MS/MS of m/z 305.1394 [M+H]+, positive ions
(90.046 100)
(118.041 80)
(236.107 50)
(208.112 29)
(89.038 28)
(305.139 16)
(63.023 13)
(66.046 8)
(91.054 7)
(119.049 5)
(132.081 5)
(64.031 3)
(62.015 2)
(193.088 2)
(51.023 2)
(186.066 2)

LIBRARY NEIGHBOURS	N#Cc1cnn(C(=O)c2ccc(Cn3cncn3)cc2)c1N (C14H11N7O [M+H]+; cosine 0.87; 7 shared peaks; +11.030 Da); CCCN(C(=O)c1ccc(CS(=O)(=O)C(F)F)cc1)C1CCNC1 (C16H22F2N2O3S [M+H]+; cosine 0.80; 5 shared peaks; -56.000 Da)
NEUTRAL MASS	304.1324
FORMULA	C18H16N4O
FRAGMENTS	236.107 C16H14NO+, 208.112 C15H14N+, 118.041 C8H6O+, 90.046 C7H6+, 89.038 C7H5+
SMILES	O=C(c1ccc(Cn2cncn2)cc1)N1CCc2ccccc21
NAME	1-{4-[(1H-1,2,4-TRIAZOL-1-YL)METHYL]BENZOYL}-2,3-DIHYDRO-1H-INDOLE
INSTRUMENT	Orbitrap ID-X, MSn scans merged into one pseudo-MS2
COLLISION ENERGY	stepped or merged NCE 15/20/40/60
